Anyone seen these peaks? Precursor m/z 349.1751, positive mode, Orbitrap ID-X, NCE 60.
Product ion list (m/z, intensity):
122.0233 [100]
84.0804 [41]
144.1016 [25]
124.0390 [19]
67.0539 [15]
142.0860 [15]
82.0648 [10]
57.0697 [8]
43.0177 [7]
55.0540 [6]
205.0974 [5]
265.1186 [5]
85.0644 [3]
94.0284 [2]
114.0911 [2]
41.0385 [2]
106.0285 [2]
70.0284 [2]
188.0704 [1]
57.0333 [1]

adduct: [M+H]+
neutral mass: 348.1685
candidate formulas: C19H25FN2OS (+1.9 ppm), C18H24N2O5 (-2.0 ppm), C17H30FO2PS (-2.9 ppm), C18H30ClFOS (-3.4 ppm); 25 CHNOPSFCl formulas within 5 ppm
formula: C18H24N2O5
fragments: 144.1016 C7H14NO2+, 122.0233 C6H4NO2+, 84.0804 C5H10N+
groups: ester, amide, methoxy, pyridine, piperidine
smiles: COC(=O)C1CCCCN1C(=O)c1ccc(OC2CCOCC2)nc1
